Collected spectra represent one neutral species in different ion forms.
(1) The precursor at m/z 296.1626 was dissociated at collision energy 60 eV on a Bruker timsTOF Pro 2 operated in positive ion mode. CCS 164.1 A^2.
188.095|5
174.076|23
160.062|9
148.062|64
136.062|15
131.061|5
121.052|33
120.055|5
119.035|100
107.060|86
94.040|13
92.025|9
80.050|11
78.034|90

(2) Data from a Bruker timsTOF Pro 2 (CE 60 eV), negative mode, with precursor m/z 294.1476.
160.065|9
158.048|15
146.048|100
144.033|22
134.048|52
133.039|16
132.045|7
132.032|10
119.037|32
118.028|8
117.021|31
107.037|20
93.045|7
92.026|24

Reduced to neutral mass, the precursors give 295.1553 from 296.1626 as [M+H]+; 295.1549 from 294.1476 as [M-H]-.
{"formula": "C15H17N7", "fragments": "from the [M-H]- precursor, 146.048 C6H4N5-; 144.033 C6H2N5-; 134.048 C5H4N5-; 119.037 C5H3N4-; 117.021 C5HN4-", "smiles": "C1CC(CNc2ccccn2)CN1c1ncnc2nc[nH]c12"}
